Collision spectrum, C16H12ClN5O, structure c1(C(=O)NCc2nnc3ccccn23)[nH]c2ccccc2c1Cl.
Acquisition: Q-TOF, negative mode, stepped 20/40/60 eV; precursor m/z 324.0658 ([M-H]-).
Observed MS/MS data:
strong (>30%): 324.0659 150.0115
medium (5-30%): 173.0467 118.0409
CCS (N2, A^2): 176.0
